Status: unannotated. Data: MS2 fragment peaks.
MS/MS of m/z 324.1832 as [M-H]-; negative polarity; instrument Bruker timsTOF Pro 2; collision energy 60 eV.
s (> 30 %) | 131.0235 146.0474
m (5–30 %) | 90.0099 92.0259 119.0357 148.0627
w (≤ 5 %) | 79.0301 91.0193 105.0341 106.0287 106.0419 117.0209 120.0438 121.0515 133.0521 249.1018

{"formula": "C18H23N5O", "smiles": "Cn1ncc2c(NCc3cccc(COC(C)(C)C)c3)ncnc21"}
